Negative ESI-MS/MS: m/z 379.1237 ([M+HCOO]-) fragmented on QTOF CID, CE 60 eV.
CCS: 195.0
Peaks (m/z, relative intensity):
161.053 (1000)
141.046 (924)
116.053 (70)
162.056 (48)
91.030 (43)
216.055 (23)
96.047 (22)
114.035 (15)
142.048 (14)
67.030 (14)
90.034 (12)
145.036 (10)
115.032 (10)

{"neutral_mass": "334.1264", "precursor_ion": "C17H20FN4O3S-", "fragments": "161.053 C9H6FN2-; 141.046 C9H5N2-; 116.053 C5H10NS-", "formula": "C16H19FN4OS", "rdbe": "9", "groups": "urea; thioether; benzene ring; imidazole; aryl fluoride", "name": "3-{[3-fluoro-4-(1H-imidazol-1-yl)phenyl]methyl}-1-(thian-4-yl)urea", "smiles": "O=C(NCc1ccc(-n2ccnc2)c(F)c1)NC1CCSCC1"}
